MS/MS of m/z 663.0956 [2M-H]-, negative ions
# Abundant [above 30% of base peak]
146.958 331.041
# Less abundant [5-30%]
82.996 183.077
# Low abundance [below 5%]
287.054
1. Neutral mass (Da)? 332.0501
2. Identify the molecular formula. C12H16N2O5S2
3. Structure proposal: O=C(O)C1CCN(C(=O)CNS(=O)(=O)c2cccs2)CC1
4. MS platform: Bruker timsTOF Pro 2
5. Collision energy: 40 eV
6. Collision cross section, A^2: 239.9
